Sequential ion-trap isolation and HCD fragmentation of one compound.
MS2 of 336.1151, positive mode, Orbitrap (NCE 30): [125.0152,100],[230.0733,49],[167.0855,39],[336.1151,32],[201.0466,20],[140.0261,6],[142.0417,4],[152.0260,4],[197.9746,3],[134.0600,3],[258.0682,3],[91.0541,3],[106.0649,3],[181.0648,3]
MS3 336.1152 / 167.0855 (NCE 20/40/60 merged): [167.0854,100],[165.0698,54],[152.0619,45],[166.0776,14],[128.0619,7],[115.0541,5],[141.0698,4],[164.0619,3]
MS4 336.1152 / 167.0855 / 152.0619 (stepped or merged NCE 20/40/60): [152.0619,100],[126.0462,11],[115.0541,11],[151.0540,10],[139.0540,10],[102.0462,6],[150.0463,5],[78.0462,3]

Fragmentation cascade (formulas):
C21H19ClNO+, minus C8H8ClNO gives C13H11+, minus CH3 gives C12H8+
1. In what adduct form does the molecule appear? [M+H]+
2. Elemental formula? C21H18ClNO
3. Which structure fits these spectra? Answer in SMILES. C(NC(=O)C(c1ccccc1)c1ccccc1)c1ccccc1Cl
